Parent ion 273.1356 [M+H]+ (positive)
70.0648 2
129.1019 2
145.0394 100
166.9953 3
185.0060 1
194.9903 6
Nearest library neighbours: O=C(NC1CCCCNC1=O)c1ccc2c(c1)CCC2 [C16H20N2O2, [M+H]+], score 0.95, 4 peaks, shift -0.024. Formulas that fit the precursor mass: C11H17FN4O3 (-0.5 ppm), C12H21N2O3P (-2.4 ppm), C14H16N4O2 (+3.7 ppm), C10H21FO7 (+4.4 ppm), C8H18F2N4O4 (-4.7 ppm); 9 CHNOPSFCl formulas within 5 ppm. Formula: C14H16N4O2. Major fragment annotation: 145.0394 C8H5N2O+. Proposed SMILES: CC(=O)NC1CCN(C(=O)c2ccc3nc[nH]c3c2)C1. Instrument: Orbitrap ID-X. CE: 30% (normalized).
